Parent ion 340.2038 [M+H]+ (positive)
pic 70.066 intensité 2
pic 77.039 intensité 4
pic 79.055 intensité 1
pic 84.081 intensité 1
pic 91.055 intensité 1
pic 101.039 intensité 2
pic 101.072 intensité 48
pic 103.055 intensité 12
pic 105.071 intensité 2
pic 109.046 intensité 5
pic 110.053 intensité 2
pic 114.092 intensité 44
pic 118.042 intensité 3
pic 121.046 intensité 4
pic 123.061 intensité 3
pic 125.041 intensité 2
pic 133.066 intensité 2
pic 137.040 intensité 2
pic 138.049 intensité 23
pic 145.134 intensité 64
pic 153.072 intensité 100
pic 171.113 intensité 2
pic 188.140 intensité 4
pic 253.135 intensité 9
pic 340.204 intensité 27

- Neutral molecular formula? C17H26FN3O3
- RDB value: 6
- Please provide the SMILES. c1cc(OC)c(F)cc1C(C)NC(=O)N(C)CCN1CCOCC1
- Which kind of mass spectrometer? Bruker timsTOF Pro 2
- Collision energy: stepped 20/40/60 eV
- CCS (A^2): 176.2
